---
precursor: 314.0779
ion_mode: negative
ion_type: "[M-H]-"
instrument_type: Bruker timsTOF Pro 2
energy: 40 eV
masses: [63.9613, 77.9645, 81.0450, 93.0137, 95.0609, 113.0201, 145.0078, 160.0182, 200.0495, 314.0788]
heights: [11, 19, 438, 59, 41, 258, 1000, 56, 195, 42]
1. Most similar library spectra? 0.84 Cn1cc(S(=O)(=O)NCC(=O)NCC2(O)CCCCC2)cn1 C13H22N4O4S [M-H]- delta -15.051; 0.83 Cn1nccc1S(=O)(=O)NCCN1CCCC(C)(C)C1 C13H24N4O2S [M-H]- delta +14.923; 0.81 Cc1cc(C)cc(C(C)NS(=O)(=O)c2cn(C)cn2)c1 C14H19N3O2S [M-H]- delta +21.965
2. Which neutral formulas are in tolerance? C13H15F2N3O2S (-0.4 ppm), C15H13N3O5 (-1.1 ppm), C11H17F3NO4P (+1.4 ppm); 55 CHNOPSFCl formulas within 10 ppm
3. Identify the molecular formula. C13H15F2N3O2S
4. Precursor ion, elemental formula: C13H14F2N3O2S-
5. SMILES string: Cn1nccc1S(=O)(=O)NC(C)(C)c1ccc(F)c(F)c1
